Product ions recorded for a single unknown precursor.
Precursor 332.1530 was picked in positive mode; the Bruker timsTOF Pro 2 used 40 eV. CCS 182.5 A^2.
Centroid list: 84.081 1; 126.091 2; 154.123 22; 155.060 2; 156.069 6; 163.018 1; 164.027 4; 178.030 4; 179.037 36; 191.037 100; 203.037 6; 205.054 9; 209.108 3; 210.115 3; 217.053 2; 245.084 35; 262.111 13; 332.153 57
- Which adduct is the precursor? [M+H]+
- Exact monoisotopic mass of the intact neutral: 331.1451
- Fragment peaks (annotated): 262.111 C14H17ClN3+, 245.084 C14H14ClN2+, 191.037 C10H8ClN2+, 179.037 C9H8ClN2+, 154.123 C9H16NO+
- Identify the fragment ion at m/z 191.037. C10H8ClN2+
- What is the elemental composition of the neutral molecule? C18H22ClN3O
- Rings/DBs: 9
- Annotated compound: N-[1-(7-chloroquinolin-4-yl)piperidin-4-yl]butanamide
- Output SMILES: CCCC(=O)NC1CCN(c2ccnc3cc(Cl)ccc23)CC1
